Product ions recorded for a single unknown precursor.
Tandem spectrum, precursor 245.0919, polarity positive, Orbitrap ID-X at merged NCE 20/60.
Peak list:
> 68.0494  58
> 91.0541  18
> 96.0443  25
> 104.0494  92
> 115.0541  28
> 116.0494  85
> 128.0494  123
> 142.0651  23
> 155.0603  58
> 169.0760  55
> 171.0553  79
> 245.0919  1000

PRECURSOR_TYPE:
[M+H]+
Exact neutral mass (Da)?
244.0848
Give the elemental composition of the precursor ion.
C13H13N2O3+
What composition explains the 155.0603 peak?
C10H7N2+
From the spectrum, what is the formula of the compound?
C13H12N2O3
RDBE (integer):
9
Substructures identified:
carboxylic acid, benzene ring, imidazole
Top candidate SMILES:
c1cccc(-c2nc(C(=O)O)c3n2CCOC3)c1
